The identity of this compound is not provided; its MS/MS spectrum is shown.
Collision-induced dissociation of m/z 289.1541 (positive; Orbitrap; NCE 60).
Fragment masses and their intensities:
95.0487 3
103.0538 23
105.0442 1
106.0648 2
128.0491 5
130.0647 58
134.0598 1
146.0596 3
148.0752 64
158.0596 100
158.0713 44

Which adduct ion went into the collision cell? [M+H]+
Monoisotopic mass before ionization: 288.1474
What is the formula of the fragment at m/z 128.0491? C9H6N+
Empirical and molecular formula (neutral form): C16H20N2O3
What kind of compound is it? Carboxylic acids and derivatives
Functional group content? carboxylic acid; amide; benzene ring; indole
Structure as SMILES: CCC(C)C(NC(=O)c1ccc2c(ccn2C)c1)C(=O)O
